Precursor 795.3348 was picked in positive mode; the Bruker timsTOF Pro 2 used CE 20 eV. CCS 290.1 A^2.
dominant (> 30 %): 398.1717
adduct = [2M+H]+
formula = C21H23N3O5
fragments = 398.1717 C21H24N3O5+
